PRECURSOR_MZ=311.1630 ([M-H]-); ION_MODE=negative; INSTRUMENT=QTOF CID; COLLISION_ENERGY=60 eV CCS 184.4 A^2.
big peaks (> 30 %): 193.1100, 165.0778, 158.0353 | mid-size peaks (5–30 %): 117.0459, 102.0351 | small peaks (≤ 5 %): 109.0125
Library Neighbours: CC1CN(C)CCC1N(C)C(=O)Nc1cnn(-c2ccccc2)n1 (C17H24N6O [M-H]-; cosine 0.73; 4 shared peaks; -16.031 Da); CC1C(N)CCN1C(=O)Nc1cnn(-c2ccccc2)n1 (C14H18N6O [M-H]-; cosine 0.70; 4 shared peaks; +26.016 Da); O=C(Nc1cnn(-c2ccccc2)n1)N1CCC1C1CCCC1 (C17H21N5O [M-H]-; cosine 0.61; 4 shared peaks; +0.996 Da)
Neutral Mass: 312.1699
Formula: C16H20N6O
Name: 8-amino-N-(2-phenyl-2H-1,2,3-triazol-4-yl)-6-azaspiro[3.4]octane-6-carboxamide
Smiles: NC1CN(C(=O)Nc2cnn(-c3ccccc3)n2)CC12CCC2
